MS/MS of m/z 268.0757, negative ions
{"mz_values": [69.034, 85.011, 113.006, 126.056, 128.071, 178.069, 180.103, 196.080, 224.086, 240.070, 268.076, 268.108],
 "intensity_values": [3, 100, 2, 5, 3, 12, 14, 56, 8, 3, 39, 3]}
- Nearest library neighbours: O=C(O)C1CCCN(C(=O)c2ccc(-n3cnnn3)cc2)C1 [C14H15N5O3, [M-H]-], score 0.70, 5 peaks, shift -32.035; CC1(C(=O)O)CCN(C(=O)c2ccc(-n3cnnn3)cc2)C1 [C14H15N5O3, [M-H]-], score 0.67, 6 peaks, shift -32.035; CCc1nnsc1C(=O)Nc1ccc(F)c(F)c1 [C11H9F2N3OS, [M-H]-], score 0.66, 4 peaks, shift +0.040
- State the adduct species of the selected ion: [M-H]-
- Possible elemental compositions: C14H11F4N (+0.8 ppm), C6H16ClN7OS (+1.6 ppm), C11H15N3O3S (-1.6 ppm), C8H13F2N3O5 (+2.4 ppm), C11H18ClF2NS (+4.9 ppm); 14 CHNOPSFCl formulas within 5 ppm
- So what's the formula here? C11H15N3O3S
- Annotation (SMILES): CCc1nnsc1C(=O)N1CCCC(C(=O)O)C1
- MS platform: Orbitrap ID-X
- Collision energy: NCE 20
